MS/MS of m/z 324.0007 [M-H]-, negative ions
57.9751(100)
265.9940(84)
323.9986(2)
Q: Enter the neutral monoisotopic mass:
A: 325.0079
Q: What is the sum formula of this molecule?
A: C13H11NO5S2
Q: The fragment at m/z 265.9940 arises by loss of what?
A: C2H2O2
Q: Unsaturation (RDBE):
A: 9
Q: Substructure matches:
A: carboxylic acid, lactam, methoxy, thioether, benzene ring
Q: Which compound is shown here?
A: IMR-1A
Q: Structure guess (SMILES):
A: COc1cc(C=C2SC(=S)NC2=O)ccc1OCC(=O)O
Q: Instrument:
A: Orbitrap ID-X
Q: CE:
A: 20% (normalized)
